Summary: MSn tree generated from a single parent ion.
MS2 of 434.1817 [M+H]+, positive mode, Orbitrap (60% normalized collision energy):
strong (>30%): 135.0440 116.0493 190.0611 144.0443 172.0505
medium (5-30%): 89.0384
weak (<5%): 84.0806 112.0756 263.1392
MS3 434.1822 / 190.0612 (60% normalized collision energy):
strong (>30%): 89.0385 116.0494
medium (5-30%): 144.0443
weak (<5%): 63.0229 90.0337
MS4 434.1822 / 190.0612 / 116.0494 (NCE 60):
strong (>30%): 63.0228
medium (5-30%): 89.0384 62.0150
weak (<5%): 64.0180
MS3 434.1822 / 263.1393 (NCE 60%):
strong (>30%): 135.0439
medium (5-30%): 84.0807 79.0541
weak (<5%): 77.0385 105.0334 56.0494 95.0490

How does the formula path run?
C23H24N5O4+, minus C9H5N3O gives C14H19N2O3+
{"formula": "C23H23N5O4", "smiles": "O=C(NCc1ccc2c(c1)OCO2)C1CCCN(C(=O)c2cc(-c3ccncc3)n[nH]2)C1", "name": "N-[(2H-1,3-BENZODIOXOL-5-YL)METHYL]-1-[5-(PYRIDIN-4-YL)-1H-PYRAZOLE-3-CARBONYL]PIPERIDINE-3-CARBOXAMIDE"}
